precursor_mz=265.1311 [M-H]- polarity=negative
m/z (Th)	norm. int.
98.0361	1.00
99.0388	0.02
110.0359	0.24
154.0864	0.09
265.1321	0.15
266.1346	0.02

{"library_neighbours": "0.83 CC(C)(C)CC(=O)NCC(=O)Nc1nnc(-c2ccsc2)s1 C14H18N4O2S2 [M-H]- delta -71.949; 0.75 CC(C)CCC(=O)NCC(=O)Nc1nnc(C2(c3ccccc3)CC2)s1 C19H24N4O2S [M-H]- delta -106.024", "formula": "C12H18N4O3", "smiles": "CC1(C(=O)NCCc2n[nH]c(=O)[nH]2)CC2CCC1O2", "instrument": "Bruker timsTOF Pro 2", "collision_energy": "40 eV", "ccs": "162.3"}
